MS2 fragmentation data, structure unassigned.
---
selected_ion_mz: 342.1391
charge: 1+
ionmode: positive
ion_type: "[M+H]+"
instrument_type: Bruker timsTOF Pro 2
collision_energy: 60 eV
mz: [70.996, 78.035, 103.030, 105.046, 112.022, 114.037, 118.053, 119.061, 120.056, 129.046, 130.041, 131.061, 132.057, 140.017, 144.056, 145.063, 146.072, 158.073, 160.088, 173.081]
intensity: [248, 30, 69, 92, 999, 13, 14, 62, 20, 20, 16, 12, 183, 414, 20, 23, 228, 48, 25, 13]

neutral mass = 341.1310
precursor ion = C17H20N5OS+
fragments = 146.072 C8H8N3+, 140.017 C6H6NOS+, 132.057 C7H6N3+, 112.022 C5H6NS+, 105.046 C6H5N2+
formula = C17H19N5OS
rdbe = 11
groups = amide; aniline nitrogen; nitrile; pyridine; thiazole
smiles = N1(c2ncccc2C#N)CCCN(C(=O)c2sc(C)nc2C)CC1
